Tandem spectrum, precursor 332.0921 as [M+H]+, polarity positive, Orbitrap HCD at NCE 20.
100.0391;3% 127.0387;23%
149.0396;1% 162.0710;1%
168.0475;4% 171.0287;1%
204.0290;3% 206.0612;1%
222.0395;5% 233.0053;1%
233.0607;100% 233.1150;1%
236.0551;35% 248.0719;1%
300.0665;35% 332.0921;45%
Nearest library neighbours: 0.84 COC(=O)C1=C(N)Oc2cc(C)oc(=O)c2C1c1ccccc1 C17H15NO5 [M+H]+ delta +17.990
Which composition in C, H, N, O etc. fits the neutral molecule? C17H14FNO5
Identify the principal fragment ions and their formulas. 300.0665 C16H11FNO4+; 236.0551 C11H10NO5+; 233.0607 C13H10FO3+; 222.0395 C10H8NO5+; 127.0387 C6H7O3+
Detected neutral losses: CH4O (methanol) to 300.0665
Which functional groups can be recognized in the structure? ester; methoxy; benzene ring; aryl fluoride
Structure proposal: COC(=O)C1=C(N)Oc2cc(C)oc(=O)c2C1c1ccccc1F
